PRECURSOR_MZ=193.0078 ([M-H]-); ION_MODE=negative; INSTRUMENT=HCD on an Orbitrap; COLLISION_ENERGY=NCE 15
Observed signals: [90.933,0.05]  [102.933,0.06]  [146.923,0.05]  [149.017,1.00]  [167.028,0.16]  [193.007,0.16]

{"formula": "C8H6N2O2S", "groups": "carboxylic acid, thiophene, pyrimidine", "smiles": "Cc1csc2c(C(=O)O)ncnc12"}
